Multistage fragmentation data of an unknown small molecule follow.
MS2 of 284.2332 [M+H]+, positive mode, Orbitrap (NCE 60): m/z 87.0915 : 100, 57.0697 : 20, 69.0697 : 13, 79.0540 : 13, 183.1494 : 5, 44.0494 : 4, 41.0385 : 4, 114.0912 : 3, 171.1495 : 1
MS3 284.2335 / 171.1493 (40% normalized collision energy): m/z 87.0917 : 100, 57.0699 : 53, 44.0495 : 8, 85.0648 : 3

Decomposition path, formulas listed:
C15H30N3O2+, minus C6H11NO gives C9H19N2O+
Question: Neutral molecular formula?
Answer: C15H29N3O2
Question: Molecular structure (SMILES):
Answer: CC(C)CC(=O)N1CCN(C(=O)CCCCCN)CC1
